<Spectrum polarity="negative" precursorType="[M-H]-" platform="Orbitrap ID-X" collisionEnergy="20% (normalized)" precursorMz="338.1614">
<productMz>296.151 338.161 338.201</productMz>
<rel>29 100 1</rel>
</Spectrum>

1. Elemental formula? C18H21N5O2
2. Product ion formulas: 296.151 C16H18N5O-
3. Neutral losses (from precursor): C2H2O (ketene) to 296.151
4. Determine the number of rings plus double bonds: 11
5. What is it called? N-{5,6-DIMETHYL-7-OXO-4H,7H-[1,2,4]TRIAZOLO[1,5-A]PYRIMIDIN-2-YL}-N-[(4-ETHYLPHENYL)METHYL]ACETAMIDE
6. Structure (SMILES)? CCc1ccc(CN(C(C)=O)c2nc3nc(C)c(C)c(=O)n3[nH]2)cc1
